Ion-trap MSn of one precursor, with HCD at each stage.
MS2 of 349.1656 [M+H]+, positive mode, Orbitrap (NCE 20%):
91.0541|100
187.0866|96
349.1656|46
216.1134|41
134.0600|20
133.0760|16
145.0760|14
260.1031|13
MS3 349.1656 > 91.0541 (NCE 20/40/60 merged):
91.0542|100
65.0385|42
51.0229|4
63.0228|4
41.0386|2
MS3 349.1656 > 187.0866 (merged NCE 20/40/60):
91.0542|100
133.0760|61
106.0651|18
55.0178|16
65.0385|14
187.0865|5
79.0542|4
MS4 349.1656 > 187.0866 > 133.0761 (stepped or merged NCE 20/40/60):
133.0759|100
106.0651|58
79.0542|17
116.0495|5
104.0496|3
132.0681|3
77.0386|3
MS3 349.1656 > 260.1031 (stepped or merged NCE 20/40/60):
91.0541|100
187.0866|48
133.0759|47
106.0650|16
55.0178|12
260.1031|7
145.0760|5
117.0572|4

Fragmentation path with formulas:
C20H21N4O2+ -(C13H14N4O2)-> C7H7+
C20H21N4O2+ -(C9H10N2O)-> C11H11N2O+ -(C3H2O)-> C8H9N2+
Question: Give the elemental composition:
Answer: C20H20N4O2
Question: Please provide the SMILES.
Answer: Cc1ccc(NC(=O)N2CC(c3nc(Cc4ccccc4)no3)C2)cc1
